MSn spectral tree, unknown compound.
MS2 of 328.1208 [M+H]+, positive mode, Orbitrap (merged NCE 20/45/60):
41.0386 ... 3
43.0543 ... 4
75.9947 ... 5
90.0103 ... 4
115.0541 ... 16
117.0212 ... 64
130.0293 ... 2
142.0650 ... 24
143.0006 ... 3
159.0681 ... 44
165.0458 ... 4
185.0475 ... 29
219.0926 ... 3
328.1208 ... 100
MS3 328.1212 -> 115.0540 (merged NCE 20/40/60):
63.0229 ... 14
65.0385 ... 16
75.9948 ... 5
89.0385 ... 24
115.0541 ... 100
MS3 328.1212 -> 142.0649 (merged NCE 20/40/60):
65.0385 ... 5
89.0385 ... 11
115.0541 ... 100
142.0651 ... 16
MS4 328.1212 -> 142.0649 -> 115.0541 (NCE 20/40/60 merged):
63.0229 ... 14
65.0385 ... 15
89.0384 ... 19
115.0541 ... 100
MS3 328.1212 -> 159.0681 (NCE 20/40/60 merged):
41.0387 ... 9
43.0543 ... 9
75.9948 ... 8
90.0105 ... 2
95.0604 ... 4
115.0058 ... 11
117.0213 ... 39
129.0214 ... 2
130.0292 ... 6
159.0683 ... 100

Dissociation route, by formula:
C18H19ClN3O+ -(C8H11ClN2O)-> C10H8N+ -(CHN)-> C9H7+
C18H19ClN3O+ -(C11H7NO)-> C7H12ClN2+
{"formula": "C18H18ClN3O", "smiles": "O=C(Nc1ccc2ccccc2c1)c1c(Cl)c(CCC)nn1C"}
